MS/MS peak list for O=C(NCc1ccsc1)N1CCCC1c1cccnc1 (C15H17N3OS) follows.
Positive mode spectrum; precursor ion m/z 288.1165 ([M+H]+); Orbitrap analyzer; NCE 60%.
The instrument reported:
#1 97.0104,100 [C5H5S+]
#2 80.0492,60 [C5H6N+]
#3 132.0806,39 [C9H10N+]
#4 147.0916,37 [C9H11N2+]
#5 149.1073,36 [C9H13N2+]
#6 70.0648,32 [C4H8N+]
#7 117.0571,27 [C8H7N+]
#8 130.0650,25 [C9H8N+]
#9 121.0758,23 [C7H9N2+]
#10 94.0648,21 [C6H8N+]
#11 106.0649,15 [C7H8N+]
#12 118.0650,12 [C8H8N+]
#13 175.0868,12 [C10H11N2O+]
#14 120.0806,11 [C8H10N+]
#15 119.0727,8 [C8H9N+]
#16 122.0962,6 [C8H12N+]
#17 61.0104,5
